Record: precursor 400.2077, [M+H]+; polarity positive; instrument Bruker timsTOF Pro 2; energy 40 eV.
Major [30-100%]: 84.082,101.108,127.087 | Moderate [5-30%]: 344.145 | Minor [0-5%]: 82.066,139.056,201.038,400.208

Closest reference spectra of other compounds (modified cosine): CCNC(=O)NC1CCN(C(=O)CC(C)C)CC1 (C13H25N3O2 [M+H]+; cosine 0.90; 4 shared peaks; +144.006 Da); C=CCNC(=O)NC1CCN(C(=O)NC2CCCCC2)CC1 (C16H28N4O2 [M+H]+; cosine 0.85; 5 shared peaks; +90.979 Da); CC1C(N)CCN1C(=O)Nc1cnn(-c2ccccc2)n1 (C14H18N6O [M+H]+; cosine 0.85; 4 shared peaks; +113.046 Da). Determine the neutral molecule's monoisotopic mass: 399.1992. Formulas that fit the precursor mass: C17H35FNO4PS (-1.1 ppm), C19H30FN3O3S (+3.1 ppm), C18H32ClF2NO4 (+4.1 ppm), C22H26F5N (+4.7 ppm), C13H31FN7O2PS (+5.7 ppm); 73 CHNOPSFCl formulas within 10 ppm. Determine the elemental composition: C19H30FN3O3S. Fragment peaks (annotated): 127.087 C6H11N2O+, 101.108 C5H13N2+, 84.082 C5H10N+. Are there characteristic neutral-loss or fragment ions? 84.082 = tetrahydropyridinium (piperidine type). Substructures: sulfone; tertiary amine; urea; benzene ring; piperidine; aryl fluoride. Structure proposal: c1(C(C)NC(=O)NC2CCN(C(C)(C)C)CC2)ccc(S(C)(=O)=O)c(F)c1.
